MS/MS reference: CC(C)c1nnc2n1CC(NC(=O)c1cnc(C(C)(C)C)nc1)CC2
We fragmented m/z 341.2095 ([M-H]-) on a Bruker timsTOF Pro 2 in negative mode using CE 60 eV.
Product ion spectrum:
>30%: m/z 135.093 [C8H11N2-]
5-30%: m/z 108.057 [C5H6N3-] / 123.079 / 162.103 [C9H12N3-]
<5%: m/z 124.087 [C6H10N3-]
